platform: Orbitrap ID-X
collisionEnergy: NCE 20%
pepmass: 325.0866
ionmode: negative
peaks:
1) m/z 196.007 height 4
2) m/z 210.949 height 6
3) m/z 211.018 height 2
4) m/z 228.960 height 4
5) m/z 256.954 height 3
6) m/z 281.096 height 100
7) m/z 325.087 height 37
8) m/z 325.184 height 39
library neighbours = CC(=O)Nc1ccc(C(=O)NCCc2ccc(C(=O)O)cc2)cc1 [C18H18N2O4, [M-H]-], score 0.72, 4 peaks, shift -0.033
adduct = [M-H]-
formula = C14H18N2O5S
